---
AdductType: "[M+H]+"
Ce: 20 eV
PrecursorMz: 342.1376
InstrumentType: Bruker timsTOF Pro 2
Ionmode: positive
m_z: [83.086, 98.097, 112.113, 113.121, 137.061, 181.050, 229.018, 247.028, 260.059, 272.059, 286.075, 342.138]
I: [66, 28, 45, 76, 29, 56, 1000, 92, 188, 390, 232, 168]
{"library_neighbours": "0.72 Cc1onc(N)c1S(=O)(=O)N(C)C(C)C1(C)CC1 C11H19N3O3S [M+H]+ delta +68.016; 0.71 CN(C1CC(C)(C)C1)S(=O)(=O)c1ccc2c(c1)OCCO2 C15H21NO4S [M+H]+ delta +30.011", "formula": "C16H23NO5S", "smiles": "COC(=O)c1ccc(S(=O)(=O)N(C)C(C)C2(C)CC2)c(OC)c1"}
